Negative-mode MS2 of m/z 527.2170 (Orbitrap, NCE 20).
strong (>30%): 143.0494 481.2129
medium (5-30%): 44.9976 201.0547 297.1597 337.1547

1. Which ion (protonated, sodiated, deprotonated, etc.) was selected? [M+HCOO]-
2. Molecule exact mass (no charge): 482.2206
3. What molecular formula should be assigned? C30H30N2O4
4. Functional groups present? amide, benzene ring
5. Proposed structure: O=C(COc1ccc2ccccc2c1)NC1CCCCC1NC(=O)COc1ccc2ccccc2c1
